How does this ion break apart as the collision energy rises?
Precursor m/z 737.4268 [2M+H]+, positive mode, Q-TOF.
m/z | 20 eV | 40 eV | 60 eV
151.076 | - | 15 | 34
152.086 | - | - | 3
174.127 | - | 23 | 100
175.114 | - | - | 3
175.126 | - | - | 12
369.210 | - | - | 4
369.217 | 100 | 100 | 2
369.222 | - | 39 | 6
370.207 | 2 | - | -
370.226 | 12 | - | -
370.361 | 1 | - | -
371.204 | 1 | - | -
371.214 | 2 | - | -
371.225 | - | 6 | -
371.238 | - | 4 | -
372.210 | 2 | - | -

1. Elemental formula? C22H28N2O3
2. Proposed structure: COc1ccc(CNC(=O)C(C)N2CCc3cc(C)ccc3C2)cc1OC
